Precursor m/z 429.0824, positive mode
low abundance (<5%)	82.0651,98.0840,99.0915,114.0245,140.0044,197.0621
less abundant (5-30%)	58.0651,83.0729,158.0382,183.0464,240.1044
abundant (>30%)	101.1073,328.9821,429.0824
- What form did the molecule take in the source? [M+H]+
- Monoisotopic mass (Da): 428.0744
- Write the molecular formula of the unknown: C17H21ClN4O3S2
- What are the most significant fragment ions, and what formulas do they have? 328.9821 C12H10ClN2O3S2+, 101.1073 C5H13N2+, 83.0729 C5H9N+
- Class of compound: Benzene and substituted derivatives / Benzenesulfonamides
- Any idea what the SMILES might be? c1ccc(S(=O)(=O)Nc2nc(CC(=O)N3CCN(C)CC3)cs2)c(C)c1Cl
- Which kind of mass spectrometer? Orbitrap ID-X
- Collision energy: NCE 20%
